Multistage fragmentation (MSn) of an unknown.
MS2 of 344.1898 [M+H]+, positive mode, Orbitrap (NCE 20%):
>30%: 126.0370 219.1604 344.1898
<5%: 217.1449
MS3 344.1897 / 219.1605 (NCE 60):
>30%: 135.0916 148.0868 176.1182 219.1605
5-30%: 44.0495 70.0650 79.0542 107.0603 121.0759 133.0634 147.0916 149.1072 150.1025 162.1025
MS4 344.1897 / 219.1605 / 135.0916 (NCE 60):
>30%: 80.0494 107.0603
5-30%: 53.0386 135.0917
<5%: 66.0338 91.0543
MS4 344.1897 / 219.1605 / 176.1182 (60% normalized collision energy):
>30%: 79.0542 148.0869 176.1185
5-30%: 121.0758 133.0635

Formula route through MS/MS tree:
C18H26N5S+, minus C6H7NS gives C12H19N4+, minus C4H8N2 gives C8H11N2+
C18H26N5S+, minus C6H7NS gives C12H19N4+, minus C2H5N gives C10H14N3+
Question: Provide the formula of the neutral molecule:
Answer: C18H25N5S
Question: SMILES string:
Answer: Cc1nc(C)c(CN2CCN(c3ncnc4c3CCCC4)CC2)s1
